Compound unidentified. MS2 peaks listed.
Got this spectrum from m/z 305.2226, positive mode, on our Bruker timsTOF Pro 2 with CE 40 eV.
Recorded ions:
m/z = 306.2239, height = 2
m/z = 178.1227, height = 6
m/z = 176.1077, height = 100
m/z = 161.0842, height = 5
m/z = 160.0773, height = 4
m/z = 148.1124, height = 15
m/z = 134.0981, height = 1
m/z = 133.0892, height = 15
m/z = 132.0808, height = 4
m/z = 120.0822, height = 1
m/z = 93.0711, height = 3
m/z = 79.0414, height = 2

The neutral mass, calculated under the [M+H]+ assumption, is 305.2226 - 1.0073 = 304.2153 Da.
Against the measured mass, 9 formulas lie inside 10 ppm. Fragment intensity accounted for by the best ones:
C18H28N2O2 +0.8 ppm, 95%
C15H29FN2O3 -3.0 ppm, 7%
C13H29ClN6 +3.6 ppm, 69%
C11H25FN8O +5.9 ppm, 18%
C14H24N8 +9.6 ppm, 26%
The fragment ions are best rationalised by C18H28N2O2 (delta +0.8 ppm, RDBE 6).
Top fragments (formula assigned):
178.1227 C11H16NO+, loss of C7H13NO
176.1077 C11H14NO+, loss of C7H15NO
161.0842 C10H11NO+, loss of C8H18NO
148.1124 C10H14N+, loss of C8H15NO2
133.0892 C9H11N+, loss of C9H18NO2
Give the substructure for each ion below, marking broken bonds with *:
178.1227 *C(=O)c1ccc(C(C)C)nc1CC
176.1077 *C(=O)c1ccc(C(C)C)nc1CC
148.1124 *c1ccc(C(C)C)nc1CC
Spectrum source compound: CCc1nc(C(C)C)ccc1C(=O)N(C)CCC1CCCO1, C18H28N2O2.
